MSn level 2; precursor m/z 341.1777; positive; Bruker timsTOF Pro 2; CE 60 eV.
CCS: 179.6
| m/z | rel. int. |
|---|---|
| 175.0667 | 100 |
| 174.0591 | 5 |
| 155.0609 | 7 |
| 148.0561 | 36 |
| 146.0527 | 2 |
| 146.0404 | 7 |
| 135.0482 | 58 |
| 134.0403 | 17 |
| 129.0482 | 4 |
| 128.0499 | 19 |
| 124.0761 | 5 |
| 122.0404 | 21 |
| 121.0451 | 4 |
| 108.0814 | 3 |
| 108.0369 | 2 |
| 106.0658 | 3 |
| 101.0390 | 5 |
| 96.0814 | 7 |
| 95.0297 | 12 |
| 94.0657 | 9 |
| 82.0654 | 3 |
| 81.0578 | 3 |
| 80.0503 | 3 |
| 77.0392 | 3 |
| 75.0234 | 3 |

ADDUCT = [M+H]+
FORMULA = C19H21FN4O
SMILES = Fc1ccccc1-n1ccc(CN2CCOCC2c2cccn2C)n1
NAME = 4-{[1-(2-fluorophenyl)-1H-pyrazol-3-yl]methyl}-3-(1-methyl-1H-pyrrol-2-yl)morpholine
